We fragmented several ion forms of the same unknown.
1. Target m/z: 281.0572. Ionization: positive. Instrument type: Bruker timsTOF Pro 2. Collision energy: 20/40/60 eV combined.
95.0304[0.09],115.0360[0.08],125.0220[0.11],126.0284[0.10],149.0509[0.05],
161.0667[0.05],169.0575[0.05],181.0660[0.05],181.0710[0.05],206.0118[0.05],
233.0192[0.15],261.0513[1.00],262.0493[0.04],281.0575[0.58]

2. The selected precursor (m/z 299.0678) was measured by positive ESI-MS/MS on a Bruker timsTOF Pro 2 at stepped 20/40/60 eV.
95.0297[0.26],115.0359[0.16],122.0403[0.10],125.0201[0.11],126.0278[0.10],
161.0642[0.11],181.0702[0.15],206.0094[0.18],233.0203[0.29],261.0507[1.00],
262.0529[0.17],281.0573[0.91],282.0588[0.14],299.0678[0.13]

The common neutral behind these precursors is 298.0605 from 281.0572 as [M+H-H2O]+, 298.0605 from 299.0678 as [M+H]+.
Q: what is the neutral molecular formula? C10H13F3N2O3S. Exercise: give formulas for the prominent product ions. from the [M+H]+ precursor, 281.0573 C10H12F3N2O2S+, 261.0507 C10H11F2N2O2S+, 126.0278 C7H4F2+, 125.0201 C7H3F2+. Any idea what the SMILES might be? CC(O)CNc1ccc(S(N)(=O)=O)cc1C(F)(F)F.
